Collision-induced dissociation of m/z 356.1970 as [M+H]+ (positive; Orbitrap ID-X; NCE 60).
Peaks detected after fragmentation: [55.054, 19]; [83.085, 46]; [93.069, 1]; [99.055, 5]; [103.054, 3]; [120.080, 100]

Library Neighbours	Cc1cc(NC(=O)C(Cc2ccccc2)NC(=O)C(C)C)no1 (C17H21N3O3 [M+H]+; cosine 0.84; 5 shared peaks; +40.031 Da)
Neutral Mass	355.1896
Candidate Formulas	C20H25N3O3 (+0.4 ppm), C17H29ClF3NO (+2.1 ppm), C15H34ClN3S2 (+4.1 ppm), C10H26FN9O2S (-4.8 ppm); 22 CHNOPSFCl formulas within 5 ppm
Formula	C20H25N3O3
Fragments	120.080 C8H10N+, 103.054 C8H7+, 99.055 C4H7N2O+, 83.085 C6H11+, 55.054 C4H7+
Smiles	Cc1cc(NC(=O)C(Cc2ccccc2)NC(=O)C2CCCCC2)no1
